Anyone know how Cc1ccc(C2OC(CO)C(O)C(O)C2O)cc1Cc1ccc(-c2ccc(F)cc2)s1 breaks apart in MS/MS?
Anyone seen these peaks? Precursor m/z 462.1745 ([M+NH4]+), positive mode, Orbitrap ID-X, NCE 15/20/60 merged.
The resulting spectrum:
mz,intensity
61.0105,10
91.0540,15
103.0388,10
105.0696,10
119.0854,58
131.0853,13
147.0802,48
150.9506,10
171.0804,14
191.0323,100
231.1010,15
249.1118,75
267.1223,64
310.1590,14
325.1058,17
349.1047,12
